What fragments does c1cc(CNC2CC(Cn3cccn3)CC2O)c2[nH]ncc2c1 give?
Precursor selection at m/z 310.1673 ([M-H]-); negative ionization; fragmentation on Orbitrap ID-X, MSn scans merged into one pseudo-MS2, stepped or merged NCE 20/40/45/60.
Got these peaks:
strong (above 30% of base peak): [117.0459; 131.0614; 146.0723; 310.1675]
medium (5-30%): [67.0298; 130.0536; 144.0567]
weak (below 5%): [41.0144]
